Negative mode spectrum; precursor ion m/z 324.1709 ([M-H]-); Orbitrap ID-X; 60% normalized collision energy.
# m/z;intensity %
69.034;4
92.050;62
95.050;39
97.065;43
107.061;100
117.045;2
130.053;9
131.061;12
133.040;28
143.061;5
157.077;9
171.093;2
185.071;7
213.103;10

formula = C19H23N3O2
smiles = c1cccc(NC(=O)CCCCCC(=O)Nc2ccccc2N)c1
